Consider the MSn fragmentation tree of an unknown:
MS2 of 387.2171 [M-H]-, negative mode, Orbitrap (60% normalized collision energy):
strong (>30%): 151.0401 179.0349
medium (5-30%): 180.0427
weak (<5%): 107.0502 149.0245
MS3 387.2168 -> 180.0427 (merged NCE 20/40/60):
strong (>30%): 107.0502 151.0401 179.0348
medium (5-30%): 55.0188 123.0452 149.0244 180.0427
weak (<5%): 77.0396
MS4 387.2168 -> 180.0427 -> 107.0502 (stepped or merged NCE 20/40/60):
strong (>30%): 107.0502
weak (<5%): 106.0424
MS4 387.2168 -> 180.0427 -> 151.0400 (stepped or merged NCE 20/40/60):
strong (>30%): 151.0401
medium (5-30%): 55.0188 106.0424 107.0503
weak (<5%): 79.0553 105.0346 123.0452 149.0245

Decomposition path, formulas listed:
C23H31O5- -(C14H23O)-> C9H8O4- -(C2HO3)-> C7H7O-
C23H31O5- -(C14H23O)-> C9H8O4- -(CHO)-> C8H7O3-
formula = C23H32O5
class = Organooxygen compounds / Carbonyl compounds
smiles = CC1CCC2C(=CCC(O)C2(C)C)C1(C)Cc1c(O)cc(CO)c(C=O)c1O
name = Myrothecisin D
